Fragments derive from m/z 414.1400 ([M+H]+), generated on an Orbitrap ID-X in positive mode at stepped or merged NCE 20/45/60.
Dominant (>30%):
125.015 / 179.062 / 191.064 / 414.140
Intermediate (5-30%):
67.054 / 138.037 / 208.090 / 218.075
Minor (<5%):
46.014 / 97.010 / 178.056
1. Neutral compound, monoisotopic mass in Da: 413.1329
2. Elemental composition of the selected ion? C22H25ClN3OS+
3. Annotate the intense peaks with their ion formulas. 218.075 C11H12N3S+; 208.090 C10H14N3S+; 191.064 C10H11N2S+; 179.062 C11H12Cl+; 125.015 C7H6Cl+
4. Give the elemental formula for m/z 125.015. C7H6Cl+
5. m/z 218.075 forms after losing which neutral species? C11H13ClO
6. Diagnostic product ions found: 125.015 = chlorobenzyl
7. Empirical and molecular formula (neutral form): C22H24ClN3OS
8. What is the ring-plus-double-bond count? 12
9. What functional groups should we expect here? amide; benzene ring; thiophene; imidazole; aryl chloride
10. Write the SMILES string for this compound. Cn1cc(-c2cccs2)nc1CCNC(=O)C1(c2ccc(Cl)cc2)CCCC1
